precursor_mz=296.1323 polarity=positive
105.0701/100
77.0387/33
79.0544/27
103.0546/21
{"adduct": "[M+H]+", "neutral_mass": "295.1242", "formula": "C15H21NO3S", "fragments": "105.0701 C8H9+, 79.0544 C6H7+, 77.0387 C6H5+", "smiles": "Cc1cccc(CC(=O)N2CCS(=O)(=O)C(C)C2C)c1", "name": "2,3-dimethyl-4-[2-(3-methylphenyl)acetyl]-1lambda6-thiomorpholine-1,1-dione", "instrument": "Bruker timsTOF Pro 2", "collision_energy": "60 eV", "ccs": "165.0"}
